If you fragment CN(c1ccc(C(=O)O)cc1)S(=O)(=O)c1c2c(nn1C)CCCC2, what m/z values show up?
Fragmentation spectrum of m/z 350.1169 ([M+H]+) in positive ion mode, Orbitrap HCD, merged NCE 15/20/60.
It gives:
[350.1168,100%] = C16H20N3O4S+, [135.0917,48%] = C8H11N2+, [67.0414,22%], [136.0995,20%] = C8H12N2+, [108.0680,20%] = C6H8N2+, [121.0760,19%] = C7H9N2+, [107.0602,16%] = C6H7N2+, [150.0550,14%] = C8H8NO2+, [151.0628,13%] = C8H9NO2+, [95.0602,9%] = C5H7N2+,
[134.0600,9%] = C8H8NO+, [95.0727,9%]
